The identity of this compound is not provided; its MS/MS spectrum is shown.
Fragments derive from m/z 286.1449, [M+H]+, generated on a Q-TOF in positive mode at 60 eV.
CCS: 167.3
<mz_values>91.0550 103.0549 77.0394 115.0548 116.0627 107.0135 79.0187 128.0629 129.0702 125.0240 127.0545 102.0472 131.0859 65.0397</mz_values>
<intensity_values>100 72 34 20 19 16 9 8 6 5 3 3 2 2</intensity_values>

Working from [M+H]+: M = 286.1449 - 1.0073 = 285.1376 Da.
My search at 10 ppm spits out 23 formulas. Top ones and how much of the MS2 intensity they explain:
C10H19N7OS +1.6 ppm, 92%
C17H19NO3 +4.0 ppm, 99%
C11H20N5O2P +7.6 ppm, 97%
C12H17F2N5O -8.7 ppm, 92%
C10H16FN7O2 +9.4 ppm, 97%
Fragment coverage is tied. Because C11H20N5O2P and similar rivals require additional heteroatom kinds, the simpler C17H19NO3 is chosen (+4.0 ppm; RDBE 9).
Consistent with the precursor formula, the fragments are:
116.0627 C9H8+, loss of C8H12NO3
115.0548 C9H7+, loss of C8H13NO3
103.0549 C8H7+, loss of C9H13NO3
91.0550 C7H7+, loss of C10H13NO3
77.0394 C6H5+, loss of C11H15NO3; phenyl
Bond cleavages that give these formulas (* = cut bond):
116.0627 *C1(c2ccccc2)CC1
115.0548 *C1(c2ccccc2)CC1
77.0394 *c1ccccc1
The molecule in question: 5-({methyl[(1-phenylcyclopropyl)methyl]amino}methyl)furan-3-carboxylic acid (C17H19NO3), SMILES C1(CN(C)Cc2cc(C(=O)O)co2)(c2ccccc2)CC1.
